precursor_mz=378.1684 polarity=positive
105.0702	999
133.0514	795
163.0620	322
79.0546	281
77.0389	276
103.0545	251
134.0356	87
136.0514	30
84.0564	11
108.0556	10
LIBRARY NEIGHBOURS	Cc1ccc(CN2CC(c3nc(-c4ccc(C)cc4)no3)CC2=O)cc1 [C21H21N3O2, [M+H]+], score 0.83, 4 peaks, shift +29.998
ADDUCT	[M+H]+
NEUTRAL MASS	377.1600
FORMULA	C19H19N7O2
DIAGNOSTIC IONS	77.0389 = phenyl
SMILES	N(C(=O)Cn1cnc2c(cnn2C)c1=O)c1ccnn1CCc1ccccc1
NAME	2-{1-methyl-4-oxo-1H,4H,5H-pyrazolo[3,4-d]pyrimidin-5-yl}-N-[1-(2-phenylethyl)-1H-pyrazol-5-yl]acetamide
INSTRUMENT	Bruker timsTOF Pro 2
COLLISION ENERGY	60 eV
CCS	189.3
